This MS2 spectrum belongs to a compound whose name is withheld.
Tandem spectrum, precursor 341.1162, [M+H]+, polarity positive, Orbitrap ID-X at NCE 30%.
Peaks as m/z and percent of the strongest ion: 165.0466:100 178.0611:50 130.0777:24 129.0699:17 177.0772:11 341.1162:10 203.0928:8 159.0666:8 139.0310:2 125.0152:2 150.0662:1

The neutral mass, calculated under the [M+H]+ assumption, is 341.1162 - 1.0073 = 340.1089 Da.
With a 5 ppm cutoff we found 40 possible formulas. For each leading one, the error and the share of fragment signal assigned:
C17H17N4O2P 0.0 ppm, 100%
C18H17ClN4O -0.5 ppm, 100%
C14H18FN4O3P -3.3 ppm, 100%
C15H18ClFN4O2 -3.8 ppm, 100%
Fragments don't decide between C18H17ClN4O and C17H17N4O2P here. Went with C18H17ClN4O (-0.5 ppm, RDBE 12).
Consistent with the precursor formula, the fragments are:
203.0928 C10H11N4O+, loss of C8H7Cl
177.0772 C8H9N4O+, loss of C10H9Cl
165.0466 C10H10Cl+, loss of C8H8N4O
159.0666 C8H7N4+, loss of C10H11ClO
130.0777 C10H10+, loss of C8H8ClN4O
129.0699 C10H9+, loss of C8H9ClN4O
Assign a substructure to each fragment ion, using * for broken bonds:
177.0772 *NC(=O)c1ccnc2nc(C)[nH]c12
165.0466 *C1CC(c2ccc(Cl)cc2)C1
130.0777 *c1ccc(C2CC(*)C2)cc1
129.0699 *c1ccc(C2CC(*)C2)cc1
Annotation: Cc1nc2nccc(C(=O)NC3CC(c4ccc(Cl)cc4)C3)c2[nH]1, C18H17ClN4O
